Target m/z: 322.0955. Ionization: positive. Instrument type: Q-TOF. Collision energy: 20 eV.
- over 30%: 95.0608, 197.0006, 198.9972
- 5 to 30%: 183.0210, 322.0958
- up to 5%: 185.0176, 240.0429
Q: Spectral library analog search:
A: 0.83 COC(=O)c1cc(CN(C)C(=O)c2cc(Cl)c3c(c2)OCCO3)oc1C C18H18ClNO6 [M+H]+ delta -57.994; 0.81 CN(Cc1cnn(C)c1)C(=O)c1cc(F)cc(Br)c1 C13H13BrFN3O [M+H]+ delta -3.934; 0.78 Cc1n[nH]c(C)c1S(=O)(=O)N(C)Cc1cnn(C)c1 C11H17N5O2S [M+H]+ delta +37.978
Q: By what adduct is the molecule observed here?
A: [M+H]+
Q: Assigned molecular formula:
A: C15H16ClN3O3
Q: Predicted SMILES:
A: CN(Cc1cnn(C)c1)C(=O)c1cc(Cl)c2c(c1)OCCO2
